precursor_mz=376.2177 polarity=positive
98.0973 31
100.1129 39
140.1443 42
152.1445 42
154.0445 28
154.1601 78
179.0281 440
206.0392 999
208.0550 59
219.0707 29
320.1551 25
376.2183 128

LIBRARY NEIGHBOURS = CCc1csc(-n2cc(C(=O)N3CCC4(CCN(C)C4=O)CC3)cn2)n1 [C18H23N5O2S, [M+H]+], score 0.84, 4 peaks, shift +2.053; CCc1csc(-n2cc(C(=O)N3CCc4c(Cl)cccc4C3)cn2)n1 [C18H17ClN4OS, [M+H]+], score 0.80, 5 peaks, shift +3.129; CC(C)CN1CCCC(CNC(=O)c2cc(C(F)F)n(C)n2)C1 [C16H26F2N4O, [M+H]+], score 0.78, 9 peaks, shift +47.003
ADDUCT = [M+H]+
FORMULA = C19H29N5OS
PRECURSOR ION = C19H30N5OS+
FRAGMENTS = 208.0550 C9H10N3OS+; 206.0392 C9H8N3OS+; 154.1601 C10H20N+; 152.1445 C10H18N+; 140.1443 C9H18N+
RDBE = 8
NAME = 1-(4-ethyl-1,3-thiazol-2-yl)-N-{[1-(2-methylpropyl)piperidin-3-yl]methyl}-1H-pyrazole-4-carboxamide
SMILES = CCc1csc(-n2cc(C(=O)NCC3CCCN(CC(C)C)C3)cn2)n1
INSTRUMENT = Bruker timsTOF Pro 2
COLLISION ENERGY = 40 eV
CCS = 205.4
